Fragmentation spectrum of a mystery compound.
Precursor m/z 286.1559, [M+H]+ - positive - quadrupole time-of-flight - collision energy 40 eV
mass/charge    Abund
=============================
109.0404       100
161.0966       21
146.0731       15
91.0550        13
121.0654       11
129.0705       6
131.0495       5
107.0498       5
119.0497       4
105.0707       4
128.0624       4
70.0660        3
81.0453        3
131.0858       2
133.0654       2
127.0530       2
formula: C16H19N3O2
name: 4-[2-(4-methoxyphenyl)pyrrolidine-1-carbonyl]-5-methyl-1H-imidazole
smiles: C1CC(c2ccc(OC)cc2)N(C(=O)c2nc[nH]c2C)C1
